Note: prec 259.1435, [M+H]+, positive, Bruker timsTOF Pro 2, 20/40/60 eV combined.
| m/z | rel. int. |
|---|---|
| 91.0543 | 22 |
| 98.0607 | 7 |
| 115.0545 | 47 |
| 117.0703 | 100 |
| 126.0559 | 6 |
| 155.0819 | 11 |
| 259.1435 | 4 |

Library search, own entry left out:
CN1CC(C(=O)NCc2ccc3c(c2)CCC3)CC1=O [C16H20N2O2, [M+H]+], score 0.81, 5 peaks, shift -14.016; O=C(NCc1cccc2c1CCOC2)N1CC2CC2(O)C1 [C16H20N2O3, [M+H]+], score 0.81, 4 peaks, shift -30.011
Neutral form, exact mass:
258.1368
Elemental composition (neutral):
C15H18N2O2
Formula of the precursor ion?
C15H19N2O2+
Groups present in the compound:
amide; lactam; benzene ring
Known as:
1-methyl-5-oxo-N-(3-phenylprop-2-en-1-yl)pyrrolidine-3-carboxamide
Which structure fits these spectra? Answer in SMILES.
CN1CC(C(=O)NCC=Cc2ccccc2)CC1=O
